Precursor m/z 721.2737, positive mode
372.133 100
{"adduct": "[2M+Na]+", "formula": "C20H19N3O3", "rdbe": "13", "instrument": "Bruker timsTOF Pro 2", "collision_energy": "20/40/60 eV combined", "ccs": "258.8"}
